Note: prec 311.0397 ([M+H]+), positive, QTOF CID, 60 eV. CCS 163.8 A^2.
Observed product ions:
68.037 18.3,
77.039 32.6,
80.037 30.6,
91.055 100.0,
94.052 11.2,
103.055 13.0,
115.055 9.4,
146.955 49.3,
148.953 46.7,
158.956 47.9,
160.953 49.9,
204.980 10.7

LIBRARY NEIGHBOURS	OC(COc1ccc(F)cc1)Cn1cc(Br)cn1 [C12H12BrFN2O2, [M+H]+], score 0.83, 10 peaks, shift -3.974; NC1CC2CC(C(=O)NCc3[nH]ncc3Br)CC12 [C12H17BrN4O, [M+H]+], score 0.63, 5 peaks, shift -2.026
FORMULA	C13H15BrN2O2
FRAGMENTS	158.956 C4H4BrN2+; 146.955 C3H4BrN2+; 91.055 C7H7+; 80.037 C4H4N2+; 77.039 C6H5+
DIAGNOSTIC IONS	77.039 = phenyl
SMILES	Cc1ccc(OCC(O)Cn2cc(Br)cn2)cc1
